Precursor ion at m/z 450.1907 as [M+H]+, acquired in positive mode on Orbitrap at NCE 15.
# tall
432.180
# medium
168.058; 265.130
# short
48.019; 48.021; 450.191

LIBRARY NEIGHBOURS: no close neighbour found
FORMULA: C21H28ClN5O4
PRECURSOR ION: C21H29ClN5O4+
SMILES: O1C(C)CN(C(=O)Cn2cc(NC(=O)NCC(C)(O)c3cccc(Cl)c3)cn2)CC1C
